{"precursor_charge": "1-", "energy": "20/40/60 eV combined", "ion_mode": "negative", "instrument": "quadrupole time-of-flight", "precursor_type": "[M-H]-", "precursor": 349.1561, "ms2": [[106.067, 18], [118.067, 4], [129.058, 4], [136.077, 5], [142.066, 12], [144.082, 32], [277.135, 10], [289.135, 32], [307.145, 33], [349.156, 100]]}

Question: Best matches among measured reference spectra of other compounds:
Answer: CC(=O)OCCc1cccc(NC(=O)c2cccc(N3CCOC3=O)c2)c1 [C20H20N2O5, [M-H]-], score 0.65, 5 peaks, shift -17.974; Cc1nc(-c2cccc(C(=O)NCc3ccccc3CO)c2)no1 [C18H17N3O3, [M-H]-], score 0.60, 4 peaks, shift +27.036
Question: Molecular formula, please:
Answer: C21H22N2O3
Question: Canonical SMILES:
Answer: CC(=O)OCCc1cccc(NC(=O)Cc2c[nH]c3cccc(C)c23)c1
